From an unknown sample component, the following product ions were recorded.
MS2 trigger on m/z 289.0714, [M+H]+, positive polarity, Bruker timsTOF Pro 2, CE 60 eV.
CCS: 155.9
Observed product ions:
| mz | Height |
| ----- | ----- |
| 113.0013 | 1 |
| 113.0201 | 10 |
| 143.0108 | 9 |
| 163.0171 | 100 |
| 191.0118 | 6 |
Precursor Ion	C11H9F4N4O+
Formula	C11H8F4N4O
Smiles	Cc1nc(NC(=O)c2ccc(F)cc2C(F)(F)F)n[nH]1
Name	4-fluoro-N-(5-methyl-1H-1,2,4-triazol-3-yl)-2-(trifluoromethyl)benzamide
